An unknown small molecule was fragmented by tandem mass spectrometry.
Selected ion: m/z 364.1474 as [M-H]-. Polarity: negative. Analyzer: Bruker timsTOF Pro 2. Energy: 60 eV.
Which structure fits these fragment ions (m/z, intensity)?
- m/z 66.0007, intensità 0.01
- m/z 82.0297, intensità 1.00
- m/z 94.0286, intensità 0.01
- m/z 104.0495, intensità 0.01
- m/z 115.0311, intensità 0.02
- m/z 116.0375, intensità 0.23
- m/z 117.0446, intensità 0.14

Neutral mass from [M-H]-: 364.1474 + 1.0073 = 365.1547 Da.
Exam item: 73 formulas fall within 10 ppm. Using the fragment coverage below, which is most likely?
C18H21F2N3O3 -1.2 ppm, 100%
C21H20FN3O2 +2.0 ppm, 100%
C11H18F3N9O2 +3.1 ppm, 100%
While C21H20FN3O2 and C18H21F2N3O3 explain an equal share of the peaks, the assignment goes to C21H20FN3O2 (+2.0 ppm, RDBE 13).
Annotated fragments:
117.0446 C7H5N2-, loss of C14H14FNO2
116.0375 C7H4N2-, loss of C14H15FNO2
82.0297 C4H4NO-, loss of C17H15FN2O
Suggested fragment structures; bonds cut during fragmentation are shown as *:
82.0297 *c1noc(C)c1*
Our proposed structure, Cc1onc(-c2cccnc2)c1C(=O)NCC1(Cc2ccc(F)cc2)CC1, matches the formula C21H20FN3O2.
